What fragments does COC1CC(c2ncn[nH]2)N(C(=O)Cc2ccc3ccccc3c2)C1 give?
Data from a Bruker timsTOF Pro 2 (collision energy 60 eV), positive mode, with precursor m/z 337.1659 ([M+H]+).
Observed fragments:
m/z: 141.071, 137.083, 120.057, 115.055, 100.076, 96.057, 78.035, 70.041, 68.051
Int.: 100, 3, 24, 31, 6, 2, 3, 9, 5
